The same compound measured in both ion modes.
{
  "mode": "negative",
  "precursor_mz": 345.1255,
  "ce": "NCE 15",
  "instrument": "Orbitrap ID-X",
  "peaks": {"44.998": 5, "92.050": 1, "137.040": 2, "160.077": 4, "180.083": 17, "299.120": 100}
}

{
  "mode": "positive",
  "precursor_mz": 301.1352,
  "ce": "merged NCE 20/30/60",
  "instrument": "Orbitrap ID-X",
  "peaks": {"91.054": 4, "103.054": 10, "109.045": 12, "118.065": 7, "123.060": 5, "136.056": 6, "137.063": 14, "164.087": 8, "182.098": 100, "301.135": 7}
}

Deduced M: 300.1273 from 345.1255 as [M+HCOO]-, 300.1279 from 301.1352 as [M+H]+.
{"formula": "C17H17FN2O2", "fragments": "from the [M+H]+ precursor, 182.098 C10H13FNO+, 164.087 C10H11FN+, 137.063 C8H8FN+, 109.045 C7H6F+, 103.054 C8H7+", "smiles": "O=C(Nc1ccccc1)N1CCOC(c2ccc(F)cc2)C1"}
